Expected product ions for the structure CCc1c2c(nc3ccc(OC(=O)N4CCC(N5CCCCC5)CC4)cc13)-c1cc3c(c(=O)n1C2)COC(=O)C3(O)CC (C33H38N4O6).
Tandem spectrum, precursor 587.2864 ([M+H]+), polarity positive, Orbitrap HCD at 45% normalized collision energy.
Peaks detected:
+++ [> 30 %]: [84.0806, 110.0599, 124.1120, 167.1182]
++ [5–30 %]: [67.0541, 86.0962, 98.0962, 195.1497, 331.1459]
+ [≤ 5 %]: [82.0649, 112.0755]
